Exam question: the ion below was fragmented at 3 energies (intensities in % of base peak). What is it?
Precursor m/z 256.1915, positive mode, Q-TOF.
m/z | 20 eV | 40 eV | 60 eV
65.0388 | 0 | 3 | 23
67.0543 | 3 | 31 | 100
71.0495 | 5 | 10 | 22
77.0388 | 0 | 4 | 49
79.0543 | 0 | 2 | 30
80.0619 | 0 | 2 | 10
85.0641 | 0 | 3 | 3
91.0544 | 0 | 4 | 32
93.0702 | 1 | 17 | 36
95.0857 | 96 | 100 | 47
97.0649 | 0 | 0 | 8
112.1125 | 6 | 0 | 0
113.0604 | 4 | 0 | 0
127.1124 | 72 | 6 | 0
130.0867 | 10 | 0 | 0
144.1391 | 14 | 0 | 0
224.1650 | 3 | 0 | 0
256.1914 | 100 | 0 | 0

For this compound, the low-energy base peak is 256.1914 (C14H26NO3+) and the high-energy base peak is 67.0543 (C5H7+).
Q: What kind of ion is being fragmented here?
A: [M+H]+
Q: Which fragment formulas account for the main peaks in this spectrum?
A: 144.1391 C8H18NO+; 130.0867 C6H12NO2+; 127.1124 C8H15O+; 95.0857 C7H11+; 93.0702 C7H9+; 91.0544 C7H7+; 80.0619 C6H8+; 79.0543 C6H7+
Q: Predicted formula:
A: C14H25NO3
Q: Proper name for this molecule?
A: N-(3-methoxy-2,2,3-trimethylcyclobutyl)-2-(oxolan-2-yl)acetamide
Q: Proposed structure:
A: C1(NC(=O)CC2CCCO2)CC(C)(OC)C1(C)C
